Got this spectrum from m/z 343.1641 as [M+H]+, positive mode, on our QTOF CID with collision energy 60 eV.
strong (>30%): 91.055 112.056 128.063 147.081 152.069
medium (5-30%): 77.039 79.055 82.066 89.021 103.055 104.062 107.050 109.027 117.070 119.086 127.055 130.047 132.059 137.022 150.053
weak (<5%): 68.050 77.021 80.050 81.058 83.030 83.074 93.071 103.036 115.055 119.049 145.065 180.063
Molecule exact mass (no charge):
342.1555
Write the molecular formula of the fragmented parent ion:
C17H22F3N2O2+
Fragment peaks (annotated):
152.069 C6H9F3N+; 147.081 C10H11O+; 128.063 C10H8+
What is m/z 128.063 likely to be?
C10H8+
Loss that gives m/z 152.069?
C11H13NO2
What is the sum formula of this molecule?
C17H21F3N2O2
What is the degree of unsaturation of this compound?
7
Moieties:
amide, tertiary amine, benzene ring, pyrrolidine, trifluoromethyl
Suggested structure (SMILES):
CN1CC(C(=O)NCCc2ccc3c(c2)CCO3)C(C(F)(F)F)C1
